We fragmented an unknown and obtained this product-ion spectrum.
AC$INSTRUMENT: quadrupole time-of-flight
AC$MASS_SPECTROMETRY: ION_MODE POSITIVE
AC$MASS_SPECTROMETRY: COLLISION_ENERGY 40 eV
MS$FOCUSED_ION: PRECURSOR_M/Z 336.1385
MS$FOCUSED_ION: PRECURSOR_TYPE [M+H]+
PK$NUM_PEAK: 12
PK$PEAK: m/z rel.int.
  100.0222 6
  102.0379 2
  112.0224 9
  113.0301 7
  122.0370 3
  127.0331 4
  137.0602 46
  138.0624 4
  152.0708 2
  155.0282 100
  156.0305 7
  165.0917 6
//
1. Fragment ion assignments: 165.0917 C10H13O2+, 155.0282 C6H7N2OS+, 137.0602 C8H9O2+, 113.0301 C5H7NS+, 112.0224 C5H6NS+
2. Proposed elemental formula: C16H21N3O3S
3. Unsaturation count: 8
4. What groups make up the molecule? methoxy, urea, benzene ring, thiazole
5. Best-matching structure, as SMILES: CCOc1ccc(CNC(=O)NCc2scnc2C)cc1OC
